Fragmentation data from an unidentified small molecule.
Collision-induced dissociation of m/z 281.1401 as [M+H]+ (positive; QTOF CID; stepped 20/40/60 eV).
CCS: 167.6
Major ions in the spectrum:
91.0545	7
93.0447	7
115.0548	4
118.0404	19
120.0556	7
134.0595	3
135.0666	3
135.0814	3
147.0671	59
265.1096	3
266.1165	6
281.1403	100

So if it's [M+H]+, the molecule itself is 281.1401 - 1.0073 = 280.1328 Da.
Taking C16H16N4O from the 20 candidates at 10 ppm (+1.5 ppm error, RDBE 11).
Subformula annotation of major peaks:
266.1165 C15H14N4O+, loss of a methyl radical (CH3)
147.0671 C7H7N4+, loss of C9H10O
135.0814 C9H11O+, loss of C7H6N4
120.0556 C6H6N3+, loss of C10H11NO
118.0404 C6H4N3+, loss of C10H13NO
115.0548 C9H7+, loss of C7H10N4O
91.0545 C7H7+, loss of C9H10N4O; benzyl/tropylium
Bond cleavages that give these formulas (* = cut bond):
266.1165 *Oc1ccc2c(c1)CN(c1ncnc3[nH]ccc13)CC2
120.0556 *c1ncnc2[nH]ccc12
118.0404 *c1ncnc2[nH]ccc12
Best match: COc1ccc2c(c1)CN(c1ncnc3[nH]ccc13)CC2 [C16H16N4O]
